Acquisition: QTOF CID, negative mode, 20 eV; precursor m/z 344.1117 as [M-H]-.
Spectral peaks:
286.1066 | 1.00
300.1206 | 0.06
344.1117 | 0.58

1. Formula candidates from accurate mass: C16H18F3NO4 (+0.5 ppm), C12H20N5O5P (-3.6 ppm), C13H19N3O8 (+5.1 ppm), C15H16FN7S (+5.2 ppm), C15H20FNO7 (-9.9 ppm); 69 CHNOPSFCl formulas within 10 ppm
2. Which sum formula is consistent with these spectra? C16H18F3NO4
3. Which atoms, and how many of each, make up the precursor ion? C16H17F3NO4-
4. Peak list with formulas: 300.1206 C15H17F3NO2-, 286.1066 C14H15F3NO2-
5. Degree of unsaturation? 7
6. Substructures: carboxylic acid; amide; benzene ring; trifluoromethyl
7. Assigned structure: O=C(O)COc1cccc(C(=O)NC2CCCCC2C(F)(F)F)c1
8. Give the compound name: rac-2-(3-{[(1R,2S)-2-(trifluoromethyl)cyclohexyl]carbamoyl}phenoxy)acetic acid
